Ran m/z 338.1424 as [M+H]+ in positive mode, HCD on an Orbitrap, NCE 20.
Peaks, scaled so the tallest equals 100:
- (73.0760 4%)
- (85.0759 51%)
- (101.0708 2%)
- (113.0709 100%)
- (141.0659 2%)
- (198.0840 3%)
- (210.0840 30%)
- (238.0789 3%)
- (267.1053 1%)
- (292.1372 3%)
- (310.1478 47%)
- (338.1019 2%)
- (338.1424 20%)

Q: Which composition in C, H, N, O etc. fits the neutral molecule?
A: C15H17F2N5O2
Q: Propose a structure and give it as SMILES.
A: O=C1CN(CC(=O)Nc2nn(CC(F)F)c3ccccc23)CCN1
